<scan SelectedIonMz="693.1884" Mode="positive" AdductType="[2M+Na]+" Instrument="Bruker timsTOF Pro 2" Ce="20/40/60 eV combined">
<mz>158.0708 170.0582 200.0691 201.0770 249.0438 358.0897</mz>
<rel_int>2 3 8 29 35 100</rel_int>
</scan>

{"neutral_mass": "335.0991", "formula": "C17H18FNO3S", "precursor_ion": "C34H36F2N2NaO6S2+", "smiles": "COc1ccccc1NC(=O)C(C)S(=O)Cc1ccccc1F"}
